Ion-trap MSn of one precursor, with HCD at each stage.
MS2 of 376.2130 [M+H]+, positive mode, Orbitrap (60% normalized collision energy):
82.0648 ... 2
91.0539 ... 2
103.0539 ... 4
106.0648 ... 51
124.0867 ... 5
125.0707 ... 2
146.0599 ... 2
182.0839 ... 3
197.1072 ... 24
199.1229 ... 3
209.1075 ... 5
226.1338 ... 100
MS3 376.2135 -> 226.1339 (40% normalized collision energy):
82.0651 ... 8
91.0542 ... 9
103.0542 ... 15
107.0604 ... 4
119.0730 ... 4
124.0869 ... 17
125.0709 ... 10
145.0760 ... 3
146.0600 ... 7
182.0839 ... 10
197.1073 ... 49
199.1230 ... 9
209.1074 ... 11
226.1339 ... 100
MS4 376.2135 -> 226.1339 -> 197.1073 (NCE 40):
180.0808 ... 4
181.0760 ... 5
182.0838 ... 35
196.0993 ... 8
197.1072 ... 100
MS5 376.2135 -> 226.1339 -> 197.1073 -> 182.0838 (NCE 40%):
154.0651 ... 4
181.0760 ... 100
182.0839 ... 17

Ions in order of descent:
C22H26N5O+ -(C8H10N2O)-> C14H16N3+ -(CH3N)-> C13H13N2+ -(CH3)-> C12H10N2+
Top-ranked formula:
C22H25N5O
To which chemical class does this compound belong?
Amino acids, peptides, and analogues
What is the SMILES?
Cc1cc(C)nc(NC(Cc2ccccc2)C(=O)NCCc2ccncc2)n1
